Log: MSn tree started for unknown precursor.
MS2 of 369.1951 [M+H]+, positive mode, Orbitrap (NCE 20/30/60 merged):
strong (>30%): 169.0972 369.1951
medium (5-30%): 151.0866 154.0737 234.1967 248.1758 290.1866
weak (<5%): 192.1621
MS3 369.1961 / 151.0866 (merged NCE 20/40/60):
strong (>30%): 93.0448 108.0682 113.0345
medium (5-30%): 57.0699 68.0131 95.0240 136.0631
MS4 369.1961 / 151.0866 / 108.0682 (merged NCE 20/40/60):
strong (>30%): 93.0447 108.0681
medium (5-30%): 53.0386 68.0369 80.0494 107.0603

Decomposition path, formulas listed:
C17H29N4O3S+, minus C9H18N2O2S gives C8H11N2O+, minus C2H3O gives C6H8N2+
Q: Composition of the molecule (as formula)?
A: C17H28N4O3S
Q: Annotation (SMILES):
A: CN=S1(=O)CCC2(CC1)CN(C(=O)c1nc[nH]c1C(C)(C)C)CCO2
